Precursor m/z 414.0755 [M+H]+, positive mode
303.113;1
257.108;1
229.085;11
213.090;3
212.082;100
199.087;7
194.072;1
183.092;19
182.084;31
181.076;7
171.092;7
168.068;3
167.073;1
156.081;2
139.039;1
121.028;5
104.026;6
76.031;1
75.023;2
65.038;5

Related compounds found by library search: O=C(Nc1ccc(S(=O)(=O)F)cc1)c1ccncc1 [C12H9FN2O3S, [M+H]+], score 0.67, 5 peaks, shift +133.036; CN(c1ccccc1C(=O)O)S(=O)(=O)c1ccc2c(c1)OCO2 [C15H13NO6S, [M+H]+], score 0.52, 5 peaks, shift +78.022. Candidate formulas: C19H15N3O6S (+0.2 ppm), C17H9F2N7O4 (-0.4 ppm), C13H20ClF4NO5S (-1.1 ppm), C10H23ClF2N5O2PS2 (-1.2 ppm), C14H22Cl2N3O5P (+2.0 ppm); 118 CHNOPSFCl formulas within 5 ppm. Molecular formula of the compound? C19H15N3O6S. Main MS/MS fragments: 212.082 C12H10N3O+, 199.087 C12H11N2O+, 183.092 C12H11N2+, 181.076 C12H9N2+, 171.092 C11H11N2+, 121.028 C7H5O2+, 104.026 C7H4O+. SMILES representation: Cc1cc([N+](=O)[O-])c(NS(=O)(=O)c2cccc(C(=O)O)c2)cc1-c1cccnc1. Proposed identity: Alofanib. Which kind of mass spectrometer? Orbitrap ID-X. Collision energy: NCE 60.
